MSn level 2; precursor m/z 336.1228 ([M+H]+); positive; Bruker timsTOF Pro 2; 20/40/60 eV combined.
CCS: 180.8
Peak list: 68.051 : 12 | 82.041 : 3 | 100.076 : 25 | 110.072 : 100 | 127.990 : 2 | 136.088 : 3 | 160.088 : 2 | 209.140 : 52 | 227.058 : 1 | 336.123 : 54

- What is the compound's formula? C15H18ClN5O2
- Please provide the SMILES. COC1CC(c2nnc3n2CCC3)N(C(=O)c2cc(Cl)c[nH]2)C1
